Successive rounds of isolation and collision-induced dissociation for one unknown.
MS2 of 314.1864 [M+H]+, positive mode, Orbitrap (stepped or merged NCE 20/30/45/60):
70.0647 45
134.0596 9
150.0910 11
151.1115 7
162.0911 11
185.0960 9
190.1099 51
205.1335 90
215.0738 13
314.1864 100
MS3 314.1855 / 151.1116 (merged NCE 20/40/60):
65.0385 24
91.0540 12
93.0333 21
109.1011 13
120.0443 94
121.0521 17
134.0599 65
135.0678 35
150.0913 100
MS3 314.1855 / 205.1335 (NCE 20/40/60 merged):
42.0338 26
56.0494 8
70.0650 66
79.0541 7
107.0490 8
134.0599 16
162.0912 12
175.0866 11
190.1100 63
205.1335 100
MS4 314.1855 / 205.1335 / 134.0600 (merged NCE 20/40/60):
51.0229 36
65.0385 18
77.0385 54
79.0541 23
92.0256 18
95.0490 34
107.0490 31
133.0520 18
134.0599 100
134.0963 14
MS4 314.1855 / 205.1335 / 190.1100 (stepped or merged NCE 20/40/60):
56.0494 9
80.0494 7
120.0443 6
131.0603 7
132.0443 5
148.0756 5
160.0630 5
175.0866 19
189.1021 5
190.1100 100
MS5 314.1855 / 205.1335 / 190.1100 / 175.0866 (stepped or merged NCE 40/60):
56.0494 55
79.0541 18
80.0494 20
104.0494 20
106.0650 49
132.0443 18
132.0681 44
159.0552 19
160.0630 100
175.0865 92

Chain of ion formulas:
C18H24N3O2+, minus C6H7NO gives C12H17N2O+, minus C4H9N gives C8H8NO+
C18H24N3O2+, minus C6H7NO gives C12H17N2O+, minus CH3 gives C11H14N2O+, minus CH3 gives C10H11N2O+
1. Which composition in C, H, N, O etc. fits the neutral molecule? C18H23N3O2
2. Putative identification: 1-[(5-cyclopropyl-1,2-oxazol-3-yl)methyl]-4-(2-methoxyphenyl)piperazine
3. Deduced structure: COc1ccccc1N1CCN(Cc2cc(C3CC3)on2)CC1
